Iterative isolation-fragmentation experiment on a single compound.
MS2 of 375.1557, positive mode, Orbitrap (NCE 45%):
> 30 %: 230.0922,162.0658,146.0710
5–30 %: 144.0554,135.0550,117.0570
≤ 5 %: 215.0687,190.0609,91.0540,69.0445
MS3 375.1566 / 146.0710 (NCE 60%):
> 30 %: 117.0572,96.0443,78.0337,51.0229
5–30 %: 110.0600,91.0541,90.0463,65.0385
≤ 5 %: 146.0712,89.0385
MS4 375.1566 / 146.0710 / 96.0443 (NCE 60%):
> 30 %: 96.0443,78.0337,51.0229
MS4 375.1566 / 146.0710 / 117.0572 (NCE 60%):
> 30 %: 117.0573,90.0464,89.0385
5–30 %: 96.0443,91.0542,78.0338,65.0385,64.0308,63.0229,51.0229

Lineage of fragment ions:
C20H19N6O2+, minus C12H11N3O2 gives C8H8N3+, minus HN2 gives C8H7N+
{"adduct": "[M+H]+", "formula": "C20H18N6O2", "smiles": "COc1cccc(-c2cc(NC(=O)c3cccc(-n4cccn4)n3)n(C)n2)c1"}
